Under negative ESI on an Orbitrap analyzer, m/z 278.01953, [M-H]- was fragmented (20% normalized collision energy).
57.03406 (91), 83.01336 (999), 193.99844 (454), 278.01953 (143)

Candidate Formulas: C9H5F4N3O3 (+0.4 ppm), C11H9ClF3NO2 (-2.1 ppm), C7H16ClFNO3PS (+2.5 ppm), C7H10FN5O2S2 (+2.9 ppm); 21 CHNOPSFCl formulas within 5 ppm
Formula: C11H9ClF3NO2
Fragments: 193.99844 C7H4ClF3N-, 83.01336 C4H3O2-, 57.03406 C3H5O-
Smiles: CC(=O)CC(=O)Nc1ccc(Cl)c(C(F)(F)F)c1
Name: Fasentin
